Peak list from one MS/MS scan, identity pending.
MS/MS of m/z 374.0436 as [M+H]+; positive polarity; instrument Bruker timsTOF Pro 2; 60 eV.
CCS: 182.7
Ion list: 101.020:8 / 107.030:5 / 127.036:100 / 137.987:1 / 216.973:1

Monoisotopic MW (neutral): 373.0351
Molecular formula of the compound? C16H14ClF2NO3S
How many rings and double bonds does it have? 9
Key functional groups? amide; benzene ring; aryl fluoride; aryl chloride
Deduced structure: C(=O)(c1cc(S(C)(=O)=O)ccc1Cl)N(C)Cc1ccc(F)cc1F
